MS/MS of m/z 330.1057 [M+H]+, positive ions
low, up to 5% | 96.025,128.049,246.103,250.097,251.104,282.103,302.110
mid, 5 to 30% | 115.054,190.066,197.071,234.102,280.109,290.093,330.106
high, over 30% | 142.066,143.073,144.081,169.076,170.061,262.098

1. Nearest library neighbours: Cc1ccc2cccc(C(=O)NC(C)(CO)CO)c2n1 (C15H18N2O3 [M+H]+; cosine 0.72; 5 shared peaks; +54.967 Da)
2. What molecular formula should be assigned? C17H13F2N3O2
3. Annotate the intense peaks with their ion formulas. 262.098 C16H12N3O+; 169.076 C11H9N2+; 144.081 C10H10N+; 143.073 C10H9N+; 142.066 C10H8N+
4. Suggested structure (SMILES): Cc1ccc2cc(C(=O)Nc3ncccc3OC(F)F)ccc2n1
5. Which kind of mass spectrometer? Bruker timsTOF Pro 2
6. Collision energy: 40 eV
7. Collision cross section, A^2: 175.5
